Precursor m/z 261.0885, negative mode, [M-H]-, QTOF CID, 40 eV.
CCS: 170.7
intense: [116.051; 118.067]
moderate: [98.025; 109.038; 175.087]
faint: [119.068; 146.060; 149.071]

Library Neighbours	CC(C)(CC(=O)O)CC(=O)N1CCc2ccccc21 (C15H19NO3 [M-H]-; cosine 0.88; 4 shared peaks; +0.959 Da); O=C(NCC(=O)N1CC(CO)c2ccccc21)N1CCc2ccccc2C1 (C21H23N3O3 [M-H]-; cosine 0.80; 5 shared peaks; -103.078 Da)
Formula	C13H14N2O4
Groups	carboxylic acid; amide; benzene ring
Smiles	CC(=O)NCC(=O)N1CCc2cc(C(=O)O)ccc21
